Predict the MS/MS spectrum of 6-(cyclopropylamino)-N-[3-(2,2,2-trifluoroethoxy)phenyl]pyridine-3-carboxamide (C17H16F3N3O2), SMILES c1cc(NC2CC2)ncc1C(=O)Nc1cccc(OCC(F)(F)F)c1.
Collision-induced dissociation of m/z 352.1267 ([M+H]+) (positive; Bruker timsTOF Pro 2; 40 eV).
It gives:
121.0400 210
133.0763 131
134.0604 48
134.0837 109
135.0916 64
161.0715 999
201.1026 60
226.0979 66
240.1136 99
241.1214 329
254.0929 217
268.1087 75
352.1268 301
Ion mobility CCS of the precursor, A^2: 180.0
